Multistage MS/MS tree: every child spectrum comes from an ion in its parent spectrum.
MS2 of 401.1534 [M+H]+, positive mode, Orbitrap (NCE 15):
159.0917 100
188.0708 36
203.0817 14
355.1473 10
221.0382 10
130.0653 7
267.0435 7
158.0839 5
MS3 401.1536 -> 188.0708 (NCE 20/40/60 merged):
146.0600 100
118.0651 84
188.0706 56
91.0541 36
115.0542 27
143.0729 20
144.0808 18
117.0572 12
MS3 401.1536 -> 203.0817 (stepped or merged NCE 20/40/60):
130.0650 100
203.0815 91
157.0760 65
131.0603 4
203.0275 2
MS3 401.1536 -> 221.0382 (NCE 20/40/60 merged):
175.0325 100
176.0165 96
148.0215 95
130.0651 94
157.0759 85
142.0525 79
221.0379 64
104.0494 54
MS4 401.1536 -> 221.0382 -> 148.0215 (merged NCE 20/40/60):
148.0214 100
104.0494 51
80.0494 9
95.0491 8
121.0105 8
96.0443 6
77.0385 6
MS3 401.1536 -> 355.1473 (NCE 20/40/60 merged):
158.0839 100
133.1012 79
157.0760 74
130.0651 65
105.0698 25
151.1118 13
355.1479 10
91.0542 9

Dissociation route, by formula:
C21H25N2O4S+ -(C10H15NO2S)-> C11H10NO2+
C21H25N2O4S+ -(C10H14O2S)-> C11H11N2O2+
C21H25N2O4S+ -(C11H16O2)-> C10H9N2O2S+ -(C2H3NO2)-> C8H6NS+
C21H25N2O4S+ -(CH2O2)-> C20H23N2O2S+
Formula: C21H24N2O4S
Class: Benzene and substituted derivatives / Benzenesulfonamides
Smiles: Cc1cc(C)c(C)c(S(=O)(=O)NC(Cc2c[nH]c3ccccc23)C(=O)O)c1C
